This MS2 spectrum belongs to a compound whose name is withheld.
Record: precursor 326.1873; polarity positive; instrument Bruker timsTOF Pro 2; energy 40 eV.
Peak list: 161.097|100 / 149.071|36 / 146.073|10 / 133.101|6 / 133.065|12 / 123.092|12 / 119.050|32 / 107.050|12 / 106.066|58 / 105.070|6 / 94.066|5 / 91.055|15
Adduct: [M+H]+
Neutral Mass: 325.1790
Precursor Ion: C19H24N3O2+
Formula: C19H23N3O2
Groups: urea; benzene ring; pyridine
Smiles: CC1(C)CC(NC(=O)NCCc2ccccn2)c2ccccc2O1
